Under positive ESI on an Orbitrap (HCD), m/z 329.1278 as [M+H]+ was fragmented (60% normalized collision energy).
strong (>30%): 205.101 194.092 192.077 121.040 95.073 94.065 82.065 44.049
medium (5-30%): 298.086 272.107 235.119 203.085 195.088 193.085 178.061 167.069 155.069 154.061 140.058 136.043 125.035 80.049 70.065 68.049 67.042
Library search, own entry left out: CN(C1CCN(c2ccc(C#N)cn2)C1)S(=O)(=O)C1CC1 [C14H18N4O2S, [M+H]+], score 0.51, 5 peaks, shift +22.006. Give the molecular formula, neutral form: C13H20N4O4S. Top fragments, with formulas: 205.101 C8H17N2O2S+, 194.092 C9H12N3O2+, 192.077 C9H10N3O2+, 178.061 C8H8N3O2+, 95.073 C6H9N+, 94.065 C6H8N+, 82.065 C5H8N+, 44.049 C2H6N+. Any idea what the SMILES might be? CCS(=O)(=O)N1CC2CN(c3cc(=O)n(C)c(=O)[nH]3)CC2C1.
